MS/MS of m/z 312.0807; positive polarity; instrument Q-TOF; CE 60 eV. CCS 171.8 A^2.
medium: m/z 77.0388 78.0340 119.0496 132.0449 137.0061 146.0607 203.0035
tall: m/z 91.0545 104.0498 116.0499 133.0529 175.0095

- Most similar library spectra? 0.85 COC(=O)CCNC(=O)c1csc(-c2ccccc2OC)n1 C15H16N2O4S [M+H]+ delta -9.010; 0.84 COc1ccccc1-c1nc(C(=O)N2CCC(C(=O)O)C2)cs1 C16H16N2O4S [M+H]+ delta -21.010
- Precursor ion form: [M+H]+
- Monoisotopic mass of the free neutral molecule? 311.0728
- Possible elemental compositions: C9H13N9S2 (-0.4 ppm), C16H13N3O2S (+1.9 ppm), C15H15ClFNO3 (+3.1 ppm), C18H11F2NO2 (-7.6 ppm); 60 CHNOPSFCl formulas within 10 ppm
- Give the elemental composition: C16H13N3O2S
- Write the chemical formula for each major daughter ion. 203.0035 C10H5NO2S+; 175.0095 C9H5NOS+; 91.0545 C7H7+; 78.0340 C5H4N+; 77.0388 C6H5+
- Report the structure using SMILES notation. c1(C(=O)Nc2ccccn2)csc(-c2ccccc2OC)n1
